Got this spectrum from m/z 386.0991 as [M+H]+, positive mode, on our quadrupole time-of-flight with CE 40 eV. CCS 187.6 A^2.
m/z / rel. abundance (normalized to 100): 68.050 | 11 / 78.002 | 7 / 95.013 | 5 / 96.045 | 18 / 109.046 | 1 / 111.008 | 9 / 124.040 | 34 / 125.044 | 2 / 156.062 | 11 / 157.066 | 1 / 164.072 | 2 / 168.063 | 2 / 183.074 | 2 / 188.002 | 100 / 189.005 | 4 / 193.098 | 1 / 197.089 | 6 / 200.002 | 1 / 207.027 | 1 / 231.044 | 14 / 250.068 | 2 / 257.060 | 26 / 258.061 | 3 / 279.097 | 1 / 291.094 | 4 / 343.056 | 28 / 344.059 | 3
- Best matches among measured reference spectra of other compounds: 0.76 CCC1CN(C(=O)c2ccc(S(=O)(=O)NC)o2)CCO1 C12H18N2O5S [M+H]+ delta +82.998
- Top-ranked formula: C16H17F2N3O4S
- Label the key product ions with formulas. 343.056 C14H13F2N2O4S+, 257.060 C10H13N2O4S+, 188.002 C6H6NO4S+
- Top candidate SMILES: CNS(=O)(=O)c1ccc(C(=O)N2CCN(c3cc(F)ccc3F)CC2)o1
- Which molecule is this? 5-[4-(2,5-difluorophenyl)piperazine-1-carbonyl]-N-methylfuran-2-sulfonamide
